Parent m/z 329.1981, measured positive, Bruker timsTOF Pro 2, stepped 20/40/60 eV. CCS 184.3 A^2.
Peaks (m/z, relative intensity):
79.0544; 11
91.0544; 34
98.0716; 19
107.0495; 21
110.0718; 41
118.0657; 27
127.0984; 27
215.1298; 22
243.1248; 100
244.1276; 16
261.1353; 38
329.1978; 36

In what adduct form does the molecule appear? [M+H]+. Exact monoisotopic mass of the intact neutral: 328.1899. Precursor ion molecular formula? C18H25N4O2+. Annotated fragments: 261.1353 C13H17N4O2+; 243.1248 C13H15N4O+; 215.1298 C12H15N4+; 127.0984 C5H11N4+; 118.0657 C8H8N+; 110.0718 C5H8N3+; 107.0495 C7H7O+; 91.0544 C7H7+. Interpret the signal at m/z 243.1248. C13H15N4O+. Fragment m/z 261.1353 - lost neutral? C5H8. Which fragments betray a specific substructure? 91.0544 = benzyl/tropylium. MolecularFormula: C18H24N4O2. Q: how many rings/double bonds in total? 9. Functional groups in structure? amide, benzene ring. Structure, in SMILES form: CCn1cnnc1CNC(=O)C(OC1CCCC1)c1ccccc1. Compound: 2-(cyclopentyloxy)-N-[(4-ethyl-4H-1,2,4-triazol-3-yl)methyl]-2-phenylacetamide.
